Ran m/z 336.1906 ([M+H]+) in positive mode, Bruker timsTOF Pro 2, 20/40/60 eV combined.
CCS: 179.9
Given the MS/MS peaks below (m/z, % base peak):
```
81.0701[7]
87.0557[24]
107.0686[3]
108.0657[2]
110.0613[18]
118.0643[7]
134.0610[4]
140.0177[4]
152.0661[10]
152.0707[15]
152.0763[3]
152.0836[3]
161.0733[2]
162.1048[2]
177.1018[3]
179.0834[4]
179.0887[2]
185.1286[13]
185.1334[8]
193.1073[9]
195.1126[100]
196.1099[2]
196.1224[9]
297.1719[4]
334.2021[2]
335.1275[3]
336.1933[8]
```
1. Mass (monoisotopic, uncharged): 335.1845
2. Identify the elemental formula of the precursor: C17H26N3O4+
3. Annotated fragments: 195.1126 C10H15N2O2+; 110.0613 C6H8NO+; 87.0557 C3H7N2O+
4. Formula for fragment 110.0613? C6H8NO+
5. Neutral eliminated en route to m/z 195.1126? C7H11NO2
6. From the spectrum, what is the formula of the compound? C17H25N3O4
7. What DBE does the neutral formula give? 7
8. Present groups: amide, alcohol, urea, benzene ring
9. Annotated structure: CC(=O)Nc1cccc(OCCNC(=O)NC2CCC(O)CC2)c1
